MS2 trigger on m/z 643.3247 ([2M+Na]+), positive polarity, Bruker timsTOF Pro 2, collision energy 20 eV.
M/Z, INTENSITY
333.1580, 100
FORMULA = C19H22N2O2
FRAGMENTS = 333.1580 C19H22N2NaO2+
